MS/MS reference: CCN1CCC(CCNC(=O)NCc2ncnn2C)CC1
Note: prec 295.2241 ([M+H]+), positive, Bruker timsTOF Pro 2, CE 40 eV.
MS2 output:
STRONG (>30%): m/z 96.056 [C4H6N3+] 84.055 [C3H6N3+] 113.083 [C4H9N4+] 183.150 [C10H19N2O+]
MEDIUM (5-30%): m/z 140.144 [C9H18N+] 139.062 [C5H7N4O+]
WEAK (<5%): m/z 112.112 [C7H14N+]
CCS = 164.5
